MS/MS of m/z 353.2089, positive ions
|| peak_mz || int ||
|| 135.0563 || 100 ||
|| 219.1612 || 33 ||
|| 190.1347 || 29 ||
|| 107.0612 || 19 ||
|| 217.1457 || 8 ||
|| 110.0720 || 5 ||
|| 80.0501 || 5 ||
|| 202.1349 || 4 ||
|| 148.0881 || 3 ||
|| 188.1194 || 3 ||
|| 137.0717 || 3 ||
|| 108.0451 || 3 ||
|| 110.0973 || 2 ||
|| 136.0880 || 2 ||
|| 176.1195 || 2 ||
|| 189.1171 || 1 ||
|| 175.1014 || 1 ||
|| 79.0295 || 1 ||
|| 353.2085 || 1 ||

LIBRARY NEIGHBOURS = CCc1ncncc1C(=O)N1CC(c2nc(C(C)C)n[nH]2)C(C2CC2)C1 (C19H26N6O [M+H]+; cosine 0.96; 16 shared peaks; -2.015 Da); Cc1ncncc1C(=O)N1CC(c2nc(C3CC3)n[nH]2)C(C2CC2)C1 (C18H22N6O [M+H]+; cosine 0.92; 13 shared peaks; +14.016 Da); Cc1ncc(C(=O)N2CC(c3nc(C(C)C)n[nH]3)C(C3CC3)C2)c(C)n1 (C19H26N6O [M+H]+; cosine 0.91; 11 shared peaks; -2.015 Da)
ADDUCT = [M+H]+
FORMULA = C19H24N6O
FRAGMENTS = 219.1612 C12H19N4+, 217.1457 C12H17N4+, 190.1347 C11H16N3+, 135.0563 C7H7N2O+, 107.0612 C6H7N2+
SMILES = CCc1ncncc1C(=O)N1CC(c2nc(C3CC3)n[nH]2)C(C2CC2)C1
INSTRUMENT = Bruker timsTOF Pro 2
COLLISION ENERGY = 40 eV
CCS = 185.7
